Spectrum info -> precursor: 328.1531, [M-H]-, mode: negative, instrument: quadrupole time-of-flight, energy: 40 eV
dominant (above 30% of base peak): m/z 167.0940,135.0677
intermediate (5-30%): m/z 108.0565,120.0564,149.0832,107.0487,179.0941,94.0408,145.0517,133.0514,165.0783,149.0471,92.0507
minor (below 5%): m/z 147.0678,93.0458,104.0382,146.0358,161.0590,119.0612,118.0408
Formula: C15H19N7O2. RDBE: 10. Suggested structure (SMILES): COC1CN(Cc2cc(-c3cnn(C)c3)no2)CC1c1c[nH]nn1.
